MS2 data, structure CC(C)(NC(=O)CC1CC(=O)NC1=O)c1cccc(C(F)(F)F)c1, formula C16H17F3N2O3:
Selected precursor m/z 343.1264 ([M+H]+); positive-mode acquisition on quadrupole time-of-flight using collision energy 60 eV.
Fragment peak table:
[109.0457,301]
[112.0375,76]
[139.0336,43]
[140.0334,63]
[151.0349,41]
[159.0420,999]
[167.0651,316]
Ion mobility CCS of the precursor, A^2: 243.6
